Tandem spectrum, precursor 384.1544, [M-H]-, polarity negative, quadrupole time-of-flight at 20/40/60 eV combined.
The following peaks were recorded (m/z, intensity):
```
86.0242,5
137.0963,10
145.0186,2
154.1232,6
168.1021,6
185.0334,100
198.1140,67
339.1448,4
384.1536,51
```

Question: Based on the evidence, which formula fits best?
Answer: C18H22F3N3O3
Question: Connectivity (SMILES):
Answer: O=C(NC(CO)C(O)C1CCCCC1)c1c(C(F)(F)F)nc2ccccn12
